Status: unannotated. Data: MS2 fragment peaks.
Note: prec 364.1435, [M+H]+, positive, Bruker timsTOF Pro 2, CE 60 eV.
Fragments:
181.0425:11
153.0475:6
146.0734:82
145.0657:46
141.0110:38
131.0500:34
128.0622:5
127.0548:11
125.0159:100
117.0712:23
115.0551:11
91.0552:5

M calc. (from [M+H]+): 364.1435 - 1.0073 = 363.1362 Da
86 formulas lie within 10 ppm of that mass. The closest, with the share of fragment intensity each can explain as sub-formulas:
C16H21N5O3S -0.8 ppm, 100%
C16H19ClFN7 -3.4 ppm, 100%
C18H22ClN3O3 +3.5 ppm, 100%
C17H22N3O4P +3.9 ppm, 100%
C11H16F3N9O2 -4.6 ppm, 100%
C18H22ClN3O3 and C16H21N5O3S tie on the fragments. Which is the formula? C18H22ClN3O3 (+3.5 ppm, RDBE 9).
Fragment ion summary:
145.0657 C10H9O+, loss of C8H14ClN3O2
141.0110 C7H6ClO+, loss of C11H17N3O2
131.0500 C9H7O+, loss of C9H16ClN3O2
125.0159 C7H6Cl+, loss of C11H17N3O3; chlorobenzyl
117.0712 C9H9+, loss of C9H14ClN3O3
Conclusion: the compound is CC(C)c1noc(CCC(=O)NC2CCCOc3cc(Cl)ccc32)n1, formula C18H22ClN3O3.
